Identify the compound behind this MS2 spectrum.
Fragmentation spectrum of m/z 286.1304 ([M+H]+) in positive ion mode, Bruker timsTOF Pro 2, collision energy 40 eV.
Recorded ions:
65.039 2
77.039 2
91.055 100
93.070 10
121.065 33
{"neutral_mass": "285.1226", "precursor_ion": "C14H16N5O2+", "formula": "C14H15N5O2", "groups": "methoxy; aniline nitrogen; benzene ring; pyrazole; pyrimidine", "smiles": "c1ccc(OC)c(CN(C)c2nc(=O)c3cn[nH]c3[nH]2)c1"}
